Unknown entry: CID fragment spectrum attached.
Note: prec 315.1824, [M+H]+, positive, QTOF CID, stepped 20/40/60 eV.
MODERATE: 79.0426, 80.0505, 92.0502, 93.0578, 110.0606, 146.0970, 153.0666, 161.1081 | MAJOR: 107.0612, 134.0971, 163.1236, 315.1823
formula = C17H22N4O2
groups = urea; pyridine
smiles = c1cc(C2N(C(=O)NCCc3cc(C)no3)CC2(C)C)ccn1
